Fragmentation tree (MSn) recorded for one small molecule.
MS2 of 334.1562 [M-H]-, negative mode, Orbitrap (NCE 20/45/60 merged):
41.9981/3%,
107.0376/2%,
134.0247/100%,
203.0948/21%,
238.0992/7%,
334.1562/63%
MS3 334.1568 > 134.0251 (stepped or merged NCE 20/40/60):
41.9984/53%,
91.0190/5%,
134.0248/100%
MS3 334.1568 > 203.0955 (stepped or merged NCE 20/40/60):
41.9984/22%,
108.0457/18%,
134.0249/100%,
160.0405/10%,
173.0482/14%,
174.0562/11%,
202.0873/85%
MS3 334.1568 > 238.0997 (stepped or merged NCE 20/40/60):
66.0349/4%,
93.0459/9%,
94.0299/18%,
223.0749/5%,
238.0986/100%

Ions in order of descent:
C20H20N3O2- -(C13H16N2)-> C7H4NO2-
C20H20N3O2- -(C8H7N2)-> C12H13NO2-
C20H20N3O2- -(C6H8O)-> C14H12N3O-
Chemical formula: C20H21N3O2. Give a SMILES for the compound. O=C(Nc1cccc(OCc2cn3ccccc3n2)c1)C1CCCC1.
